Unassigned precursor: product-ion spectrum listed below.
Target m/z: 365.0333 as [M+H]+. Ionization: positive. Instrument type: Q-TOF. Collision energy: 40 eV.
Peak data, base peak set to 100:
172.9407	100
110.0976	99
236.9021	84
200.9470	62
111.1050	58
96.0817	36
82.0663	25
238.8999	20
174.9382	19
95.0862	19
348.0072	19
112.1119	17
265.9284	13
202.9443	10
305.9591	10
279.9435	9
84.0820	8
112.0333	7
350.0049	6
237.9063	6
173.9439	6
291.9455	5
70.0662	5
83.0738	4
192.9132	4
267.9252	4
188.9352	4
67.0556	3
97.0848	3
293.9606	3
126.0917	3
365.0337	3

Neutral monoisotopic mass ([M+H]+): 365.0333 - 1.0073 = 364.0260 Da
The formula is C13H18BrFN2O2S (+1.1 ppm, RDBE 5).
Explained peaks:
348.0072 C13H16BrFNO2S+, loss of ammonia (H3N)
265.9284 C7H6BrFNO2S+, loss of C6H13N
236.9021 C6H3BrFO2S+, loss of C7H16N2
172.9407 C6H3BrF+, loss of C7H16N2O2S
111.1050 C7H13N+, loss of C6H6BrFNO2S
110.0976 C7H12N+, loss of C6H7BrFNO2S
96.0817 C6H10N+, loss of C7H9BrFNO2S
95.0862 C7H11+, loss of C6H8BrFN2O2S
82.0663 C5H8N+, loss of C8H11BrFNO2S
Substructure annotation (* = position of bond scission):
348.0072 *C(C)C1CCCCN1S(=O)(=O)c1cc(F)ccc1Br
265.9284 *CN(*)S(=O)(=O)c1cc(F)ccc1Br
236.9021 *S(=O)(=O)c1cc(F)ccc1Br
172.9407 *c1cc(F)ccc1Br
Our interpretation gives 1-[1-(2-bromo-5-fluorobenzenesulfonyl)piperidin-2-yl]ethan-1-amine (C13H18BrFN2O2S): c1cc(F)cc(S(=O)(=O)N2CCCCC2C(C)N)c1Br
